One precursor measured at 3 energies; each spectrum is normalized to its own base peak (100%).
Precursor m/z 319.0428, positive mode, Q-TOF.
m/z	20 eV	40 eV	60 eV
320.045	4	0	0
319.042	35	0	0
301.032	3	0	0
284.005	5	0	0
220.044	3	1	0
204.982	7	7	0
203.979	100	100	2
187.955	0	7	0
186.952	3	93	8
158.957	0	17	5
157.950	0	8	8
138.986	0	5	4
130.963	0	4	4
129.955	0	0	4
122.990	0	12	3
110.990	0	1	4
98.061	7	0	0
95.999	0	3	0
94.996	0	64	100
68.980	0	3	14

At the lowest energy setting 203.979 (C6H6NO3S2+) is the base peak; at the highest, 94.996 (C5H3S+) is.
Adduct	[M+H]+
Fragments	203.979 C6H6NO3S2+, 186.952 C6H3O3S2+, 158.957 C5H3O2S2+, 122.990 C6H3OS+, 94.996 C5H3S+
Formula	C11H14N2O5S2
Smiles	Cc1sc(C(=O)N2CCC(C(=O)O)C2)cc1S(N)(=O)=O
